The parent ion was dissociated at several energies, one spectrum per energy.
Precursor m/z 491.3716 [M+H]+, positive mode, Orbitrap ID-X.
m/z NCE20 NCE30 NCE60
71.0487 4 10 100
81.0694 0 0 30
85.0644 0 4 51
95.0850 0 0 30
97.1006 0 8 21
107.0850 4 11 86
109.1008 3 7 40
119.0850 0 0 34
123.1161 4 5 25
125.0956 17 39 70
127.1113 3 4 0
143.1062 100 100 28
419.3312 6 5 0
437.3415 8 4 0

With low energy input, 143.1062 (C8H15O2+) is the prominent product ion; with high energy input, 71.0487 (C4H7O+) is.
1. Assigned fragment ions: 143.1062 C8H15O2+, 125.0956 C8H13O+, 123.1161 C9H15+, 119.0850 C9H11+, 109.1008 C8H13+, 107.0850 C8H11+, 97.1006 C7H13+, 95.0850 C7H11+
2. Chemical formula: C30H50O5
3. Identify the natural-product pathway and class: Terpenoids; Triterpenoids
4. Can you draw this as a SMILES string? CC(C)(O)C1CCC(C)(C2C(O)CC3(C)C4CC(O)C5C(C)(C)C(O)CCC56CC46CCC23C)O1
5. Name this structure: Cycloastragenol
